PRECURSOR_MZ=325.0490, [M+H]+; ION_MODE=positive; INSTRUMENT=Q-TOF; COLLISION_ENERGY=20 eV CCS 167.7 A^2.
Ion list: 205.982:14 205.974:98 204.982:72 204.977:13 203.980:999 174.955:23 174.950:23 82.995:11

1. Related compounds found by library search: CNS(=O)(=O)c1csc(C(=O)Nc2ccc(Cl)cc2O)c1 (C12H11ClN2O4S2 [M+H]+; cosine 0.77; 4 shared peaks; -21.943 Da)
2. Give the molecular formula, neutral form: C11H14F2N2O3S2
3. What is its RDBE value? 5
4. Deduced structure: CNS(=O)(=O)c1csc(C(=O)N(CC(F)F)C2CC2)c1
